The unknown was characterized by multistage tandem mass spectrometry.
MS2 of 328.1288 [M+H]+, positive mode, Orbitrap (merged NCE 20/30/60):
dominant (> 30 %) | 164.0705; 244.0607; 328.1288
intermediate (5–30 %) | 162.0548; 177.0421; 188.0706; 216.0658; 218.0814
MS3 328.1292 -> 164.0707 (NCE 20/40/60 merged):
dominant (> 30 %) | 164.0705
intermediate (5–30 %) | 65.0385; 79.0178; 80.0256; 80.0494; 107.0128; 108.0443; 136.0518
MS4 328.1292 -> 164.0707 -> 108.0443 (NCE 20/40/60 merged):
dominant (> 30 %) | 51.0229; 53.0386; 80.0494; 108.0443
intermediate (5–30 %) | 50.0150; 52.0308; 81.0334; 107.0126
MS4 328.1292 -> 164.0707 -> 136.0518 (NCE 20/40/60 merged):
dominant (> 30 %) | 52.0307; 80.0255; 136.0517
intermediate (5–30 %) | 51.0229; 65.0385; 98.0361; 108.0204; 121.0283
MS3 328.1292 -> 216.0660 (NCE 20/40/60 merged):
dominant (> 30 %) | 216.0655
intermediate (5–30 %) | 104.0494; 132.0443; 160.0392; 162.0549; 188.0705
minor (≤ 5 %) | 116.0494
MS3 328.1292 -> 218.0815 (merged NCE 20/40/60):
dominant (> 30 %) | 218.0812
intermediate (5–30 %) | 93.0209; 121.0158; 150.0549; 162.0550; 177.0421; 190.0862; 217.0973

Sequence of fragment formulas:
C17H18N3O4+ -(C8H8N2O2)-> C9H10NO2+ -(C3H4O)-> C6H6NO+
C17H18N3O4+ -(C8H8N2O2)-> C9H10NO2+ -(CH2N)-> C8H8O2+
C17H18N3O4+ -(C5H8N2O)-> C12H10NO3+
C17H18N3O4+ -(C5H6N2O)-> C12H12NO3+
- Neutral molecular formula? C17H17N3O4
- What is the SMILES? O=C1CC(c2nc(C3CC3)no2)CN1c1ccc2c(c1)OCCO2
